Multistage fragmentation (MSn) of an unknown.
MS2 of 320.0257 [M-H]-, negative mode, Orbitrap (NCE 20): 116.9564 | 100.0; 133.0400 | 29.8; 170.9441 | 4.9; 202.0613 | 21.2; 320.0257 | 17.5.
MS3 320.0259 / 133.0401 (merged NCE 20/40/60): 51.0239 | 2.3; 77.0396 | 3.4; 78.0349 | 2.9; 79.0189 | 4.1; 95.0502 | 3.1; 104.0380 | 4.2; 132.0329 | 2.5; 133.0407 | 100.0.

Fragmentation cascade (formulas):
C14H11ClN3O2S-, minus C7H6ClNOS gives C7H5N2O-
1. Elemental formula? C14H12ClN3O2S
2. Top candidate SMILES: O=C(NCCn1cc(-c2ccoc2)cn1)c1ccc(Cl)s1
